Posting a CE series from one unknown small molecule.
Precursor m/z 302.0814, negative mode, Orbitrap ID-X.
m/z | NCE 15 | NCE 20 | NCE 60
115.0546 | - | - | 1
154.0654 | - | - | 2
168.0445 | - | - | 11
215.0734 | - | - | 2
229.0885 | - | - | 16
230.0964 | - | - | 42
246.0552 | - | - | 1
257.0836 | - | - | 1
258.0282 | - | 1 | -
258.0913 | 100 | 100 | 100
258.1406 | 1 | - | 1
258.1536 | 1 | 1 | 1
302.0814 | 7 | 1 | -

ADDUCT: [M-H]-
FRAGMENTS: 258.0913 C18H12NO-, 230.0964 C17H12N-, 229.0885 C17H11N-
FORMULA: C19H13NO3
SMILES: Cc1ccc2cc(-c3nc4ccccc4cc3C(=O)O)oc2c1
